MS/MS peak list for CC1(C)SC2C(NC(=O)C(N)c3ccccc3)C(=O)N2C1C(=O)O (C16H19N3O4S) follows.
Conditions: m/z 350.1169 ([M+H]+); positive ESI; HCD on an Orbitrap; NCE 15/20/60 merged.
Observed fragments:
70.065|10 C4H8N+; 79.054|21 C6H7+; 87.027|5 C4H7S+; 91.054|10 C7H7+; 106.065|100 C7H8N+; 114.001|13 C4H4NOS+; 114.038|24 C5H8NS+; 118.066|18 C8H8N+; 160.043|42 C6H10NO2S+; 174.055|28 C10H8NO2+; 192.048|32 C10H10NOS+; 350.116|9 C16H20N3O4S+
